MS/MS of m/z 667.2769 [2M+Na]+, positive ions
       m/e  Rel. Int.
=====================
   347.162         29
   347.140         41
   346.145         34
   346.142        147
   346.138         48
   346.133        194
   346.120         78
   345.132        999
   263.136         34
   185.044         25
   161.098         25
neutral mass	322.1430
formula	C18H18N4O2
precursor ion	C36H36N8NaO4+
groups	amide; methoxy; benzene ring; imidazole; pyrimidine
smiles	COc1ccc(C(NC(=O)c2cn3cccnc3n2)C2CC2)cc1
instrument	Bruker timsTOF Pro 2
collision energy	40 eV
ccs	257.7
